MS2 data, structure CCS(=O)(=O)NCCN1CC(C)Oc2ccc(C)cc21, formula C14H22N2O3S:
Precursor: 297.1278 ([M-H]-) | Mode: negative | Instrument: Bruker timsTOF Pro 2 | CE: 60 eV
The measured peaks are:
MAJOR (over 30%): 78.9725	79.9807	108.0121	121.0532
MODERATE (5 to 30%): 106.0659	132.0477
MINOR (up to 5%): 119.0493	146.0631
CCS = 194.3
